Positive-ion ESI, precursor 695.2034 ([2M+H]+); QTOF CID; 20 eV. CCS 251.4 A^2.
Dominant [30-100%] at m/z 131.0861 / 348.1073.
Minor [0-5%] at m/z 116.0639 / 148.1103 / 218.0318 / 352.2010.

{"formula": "C18H18FNO3S", "smiles": "O=C(CS(=O)(=O)c1ccccc1F)NC(c1ccccc1)C1CC1"}
